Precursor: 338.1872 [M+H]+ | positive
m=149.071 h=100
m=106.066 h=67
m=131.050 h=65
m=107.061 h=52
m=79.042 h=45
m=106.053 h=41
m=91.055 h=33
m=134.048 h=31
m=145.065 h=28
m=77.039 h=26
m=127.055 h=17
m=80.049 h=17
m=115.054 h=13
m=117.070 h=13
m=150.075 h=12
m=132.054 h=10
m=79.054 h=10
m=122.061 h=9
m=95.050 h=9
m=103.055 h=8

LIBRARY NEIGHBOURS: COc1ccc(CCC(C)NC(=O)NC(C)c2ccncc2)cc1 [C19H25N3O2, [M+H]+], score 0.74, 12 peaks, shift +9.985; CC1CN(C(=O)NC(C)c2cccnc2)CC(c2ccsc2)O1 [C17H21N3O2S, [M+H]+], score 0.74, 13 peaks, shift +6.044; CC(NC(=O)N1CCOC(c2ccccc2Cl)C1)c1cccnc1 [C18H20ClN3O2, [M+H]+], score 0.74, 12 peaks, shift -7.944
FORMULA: C20H23N3O2
DIAGNOSTIC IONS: 91.055 = benzyl/tropylium; 77.039 = phenyl
RDBE: 11
SMILES: CC(NC(=O)NC1CC2(CCC2)Oc2ccccc21)c1cccnc1
INSTRUMENT: Bruker timsTOF Pro 2
COLLISION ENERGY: 60 eV
CCS: 184.9
